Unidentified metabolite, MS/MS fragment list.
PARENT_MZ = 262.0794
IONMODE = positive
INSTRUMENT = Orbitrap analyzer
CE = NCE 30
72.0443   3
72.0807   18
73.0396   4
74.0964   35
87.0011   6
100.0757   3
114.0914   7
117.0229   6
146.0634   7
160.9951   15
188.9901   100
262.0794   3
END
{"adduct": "[M+H]+", "precursor_ion": "C8H16N5OS2+", "fragments": "188.9901 C4H5N4OS2+; 74.0964 C4H12N+; 72.0807 C4H10N+", "formula": "C8H15N5OS2", "rdbe": "4", "smiles": "CCN(CC)C(=O)CSc1n[nH]c(=S)n1N"}
